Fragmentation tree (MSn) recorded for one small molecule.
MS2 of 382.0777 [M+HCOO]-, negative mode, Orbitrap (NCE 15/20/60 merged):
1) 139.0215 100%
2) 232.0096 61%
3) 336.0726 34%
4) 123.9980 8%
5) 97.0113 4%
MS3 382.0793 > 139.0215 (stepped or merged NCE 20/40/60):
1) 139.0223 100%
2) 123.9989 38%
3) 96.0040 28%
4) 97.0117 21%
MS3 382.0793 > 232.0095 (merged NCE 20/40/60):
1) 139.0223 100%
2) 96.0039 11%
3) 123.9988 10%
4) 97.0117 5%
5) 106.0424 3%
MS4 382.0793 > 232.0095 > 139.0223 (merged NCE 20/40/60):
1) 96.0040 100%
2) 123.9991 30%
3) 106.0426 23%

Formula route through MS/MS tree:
C17H20NO5S2- -(C10H13NO4S)-> C7H7OS-
C17H20NO5S2- -(C9H10O2)-> C8H10NO3S2- -(CH3NO2S)-> C7H7OS-
Formula: C16H19NO3S2
Smiles: C(Cc1ccccc1)S(=O)(=O)NCCc1ccc(C(C)=O)s1
